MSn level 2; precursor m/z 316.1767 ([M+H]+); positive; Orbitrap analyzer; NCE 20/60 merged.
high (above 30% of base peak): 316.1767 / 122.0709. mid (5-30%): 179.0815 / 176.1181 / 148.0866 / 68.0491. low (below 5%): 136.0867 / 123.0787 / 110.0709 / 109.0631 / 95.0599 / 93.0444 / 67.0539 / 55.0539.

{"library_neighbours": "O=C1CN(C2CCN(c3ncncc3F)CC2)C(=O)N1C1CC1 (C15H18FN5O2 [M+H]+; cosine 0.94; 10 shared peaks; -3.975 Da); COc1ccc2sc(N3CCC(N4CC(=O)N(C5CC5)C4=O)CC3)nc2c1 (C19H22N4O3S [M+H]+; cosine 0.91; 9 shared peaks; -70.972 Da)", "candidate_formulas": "C16H21N5O2 (-0.3 ppm), C16H29NOS2 (+1.2 ppm), C11H24F3N5S (-3.3 ppm); 12 CHNOPSFCl formulas within 5 ppm", "formula": "C16H21N5O2", "fragments": "176.1181 C10H14N3+, 122.0709 C6H8N3+, 68.0491 C4H6N+", "name": "3-cyclopropyl-1-[1-(6-methylpyrimidin-4-yl)piperidin-4-yl]imidazolidine-2,4-dione", "smiles": "Cc1cc(N2CCC(N3CC(=O)N(C4CC4)C3=O)CC2)ncn1"}
